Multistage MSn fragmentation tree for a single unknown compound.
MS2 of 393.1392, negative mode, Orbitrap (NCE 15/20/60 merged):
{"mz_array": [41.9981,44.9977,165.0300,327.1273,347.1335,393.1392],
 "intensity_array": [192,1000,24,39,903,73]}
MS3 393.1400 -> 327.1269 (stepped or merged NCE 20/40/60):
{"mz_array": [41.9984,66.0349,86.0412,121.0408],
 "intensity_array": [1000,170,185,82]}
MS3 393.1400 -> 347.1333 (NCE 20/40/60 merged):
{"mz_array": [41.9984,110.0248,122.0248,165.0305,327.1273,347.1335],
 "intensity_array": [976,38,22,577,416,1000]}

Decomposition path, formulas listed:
C15H20F3N4O5- -(CH3FO2)-> C14H17F2N4O3-
C15H20F3N4O5- -(CH2O2)-> C14H18F3N4O3-
ADDUCT: [M+HCOO]-
FORMULA: C14H19F3N4O3
SMILES: CC1CN(C(=O)NCc2ccc(C(N)=O)o2)CCN1CC(F)(F)F
NAME: N-[(5-carbamoylfuran-2-yl)methyl]-3-methyl-4-(2,2,2-trifluoroethyl)piperazine-1-carboxamide
